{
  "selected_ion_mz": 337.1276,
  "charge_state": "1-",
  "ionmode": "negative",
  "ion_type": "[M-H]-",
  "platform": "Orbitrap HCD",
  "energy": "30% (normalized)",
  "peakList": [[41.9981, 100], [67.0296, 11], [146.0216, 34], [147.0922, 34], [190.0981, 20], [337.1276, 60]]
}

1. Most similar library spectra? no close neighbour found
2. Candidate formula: C16H17F3N4O
3. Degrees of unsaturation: 9
4. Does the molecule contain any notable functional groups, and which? amide, pyridine, piperidine, imidazole, trifluoromethyl
5. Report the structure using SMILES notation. O=C(c1ncccc1C(F)(F)F)N1CCC(Cc2ncc[nH]2)CC1
